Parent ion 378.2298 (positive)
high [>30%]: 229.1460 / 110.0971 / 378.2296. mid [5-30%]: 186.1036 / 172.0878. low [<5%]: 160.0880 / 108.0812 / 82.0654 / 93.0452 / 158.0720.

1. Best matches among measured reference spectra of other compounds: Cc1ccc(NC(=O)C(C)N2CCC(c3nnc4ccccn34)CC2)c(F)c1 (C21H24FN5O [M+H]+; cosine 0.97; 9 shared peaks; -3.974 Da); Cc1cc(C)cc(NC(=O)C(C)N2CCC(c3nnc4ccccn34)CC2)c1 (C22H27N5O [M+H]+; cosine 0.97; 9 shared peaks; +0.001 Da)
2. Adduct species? [M+H]+
3. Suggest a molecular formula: C22H27N5O
4. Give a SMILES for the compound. n12ccccc1nnc2C1CCN(C(C)C(=O)Nc2ccc(C)cc2C)CC1
5. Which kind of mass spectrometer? Bruker timsTOF Pro 2
6. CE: stepped 20/40/60 eV
7. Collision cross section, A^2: 197.4
